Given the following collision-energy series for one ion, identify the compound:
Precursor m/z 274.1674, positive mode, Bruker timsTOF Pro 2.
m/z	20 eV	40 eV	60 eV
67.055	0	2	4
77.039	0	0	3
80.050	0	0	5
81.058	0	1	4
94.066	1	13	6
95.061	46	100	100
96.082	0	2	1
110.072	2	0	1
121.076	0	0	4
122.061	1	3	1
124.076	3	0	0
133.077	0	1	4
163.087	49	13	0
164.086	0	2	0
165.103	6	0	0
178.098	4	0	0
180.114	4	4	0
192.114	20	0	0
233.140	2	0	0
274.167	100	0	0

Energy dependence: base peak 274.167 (C14H20N5O+) at low CE -> 95.061 (C5H7N2+) at high CE.
1. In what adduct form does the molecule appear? [M+H]+
2. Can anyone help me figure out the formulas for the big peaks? 192.114 C10H14N3O+; 163.087 C9H11N2O+; 95.061 C5H7N2+
3. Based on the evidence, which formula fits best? C14H19N5O
4. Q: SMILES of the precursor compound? Cc1ncc(C(=O)NCc2cnn(C)c2)c(C(C)C)n1
